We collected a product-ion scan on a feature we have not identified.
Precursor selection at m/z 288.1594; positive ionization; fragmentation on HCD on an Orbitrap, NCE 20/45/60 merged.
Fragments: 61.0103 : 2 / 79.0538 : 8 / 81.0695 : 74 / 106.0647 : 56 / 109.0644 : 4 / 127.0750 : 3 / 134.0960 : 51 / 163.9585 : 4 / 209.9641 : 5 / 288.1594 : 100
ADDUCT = [M+H]+
NEUTRAL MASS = 287.1521
PRECURSOR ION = C17H22NO3+
FRAGMENTS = 134.0960 C9H12N+; 106.0647 C7H8N+; 81.0695 C6H9+
FORMULA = C17H21NO3
RDBE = 8
GROUPS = carboxylic acid; amide; benzene ring
SMILES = O=C(O)C1CCC(C(=O)N2CCCc3ccccc32)CC1
